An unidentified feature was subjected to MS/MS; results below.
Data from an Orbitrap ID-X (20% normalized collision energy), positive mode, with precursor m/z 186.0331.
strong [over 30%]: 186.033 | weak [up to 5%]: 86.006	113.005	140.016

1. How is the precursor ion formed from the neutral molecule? [M+H]+
2. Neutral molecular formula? C6H7N3O2S
3. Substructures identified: carboxylic acid; thioether
4. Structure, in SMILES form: O=C(O)C1CSc2cnnn2C1
